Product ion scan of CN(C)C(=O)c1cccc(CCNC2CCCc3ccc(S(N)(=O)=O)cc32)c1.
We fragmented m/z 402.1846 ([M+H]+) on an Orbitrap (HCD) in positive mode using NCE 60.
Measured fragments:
72.044 [34] <C3H6NO+>; 91.054 [14] <C7H7+>; 103.054 [10] <C8H7+>; 105.070 [8] <C8H9+>; 120.081 [14] <C8H10N+>; 121.065 [9] <C8H9O+>;
129.070 [14] <C10H9+>; 130.078 [80] <C10H10+>; 131.049 [87] <C9H7O+>; 133.065 [35] <C9H9O+>; 148.076 [100] <C9H10NO+>; 176.107 [43] <C11H14NO+>
